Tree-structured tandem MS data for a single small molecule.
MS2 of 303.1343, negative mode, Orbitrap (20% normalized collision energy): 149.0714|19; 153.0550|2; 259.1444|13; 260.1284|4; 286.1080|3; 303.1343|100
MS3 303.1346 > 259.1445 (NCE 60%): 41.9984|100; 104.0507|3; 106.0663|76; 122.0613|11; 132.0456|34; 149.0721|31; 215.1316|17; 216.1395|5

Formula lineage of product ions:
C16H19N2O4- -(CO2)-> C15H19N2O2-
Give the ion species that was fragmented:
[M-H]-
Write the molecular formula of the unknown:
C16H20N2O4
Predicted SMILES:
NC(=O)Cc1ccc(NC(=O)C2CCCC(C(=O)O)C2)cc1
